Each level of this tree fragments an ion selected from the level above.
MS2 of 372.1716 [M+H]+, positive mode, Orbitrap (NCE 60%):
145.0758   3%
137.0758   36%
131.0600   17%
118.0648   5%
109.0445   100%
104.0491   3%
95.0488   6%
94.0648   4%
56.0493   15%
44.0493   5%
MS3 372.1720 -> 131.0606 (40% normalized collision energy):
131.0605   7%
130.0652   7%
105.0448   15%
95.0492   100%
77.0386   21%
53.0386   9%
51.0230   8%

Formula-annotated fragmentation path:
C20H23FN3O3+ -(C12H16FNO3)-> C8H7N2+
{"formula": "C20H22FN3O3", "smiles": "CC(C)(NCC(O)Cn1c(-c2ccccc2)noc1=O)c1cccc(F)c1"}
